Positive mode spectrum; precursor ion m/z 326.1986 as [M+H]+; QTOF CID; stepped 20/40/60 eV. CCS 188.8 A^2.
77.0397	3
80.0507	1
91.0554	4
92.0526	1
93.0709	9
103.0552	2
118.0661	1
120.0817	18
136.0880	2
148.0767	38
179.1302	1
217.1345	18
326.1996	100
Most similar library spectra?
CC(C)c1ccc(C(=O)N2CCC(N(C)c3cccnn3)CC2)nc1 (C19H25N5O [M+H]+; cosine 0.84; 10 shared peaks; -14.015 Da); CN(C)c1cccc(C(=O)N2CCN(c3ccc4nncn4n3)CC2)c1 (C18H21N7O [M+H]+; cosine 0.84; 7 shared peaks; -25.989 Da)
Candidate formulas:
C17H28ClN3O (-2.4 ppm), C18H23N5O (+3.3 ppm), C14H28FNO6 (+3.9 ppm), C16H33Cl2NO (-8.0 ppm); 19 CHNOPSFCl formulas within 10 ppm
Formula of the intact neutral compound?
C18H23N5O
Peak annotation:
217.1345 C13H17N2O+; 148.0767 C9H10NO+; 120.0817 C8H10N+; 91.0554 C7H7+; 77.0397 C6H5+
What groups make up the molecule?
amide, pyridine, piperazine, pyrimidine
Structure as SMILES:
CCc1ccc(C(=O)N2CCN(c3ccnc(C)n3)CC2)c(C)n1
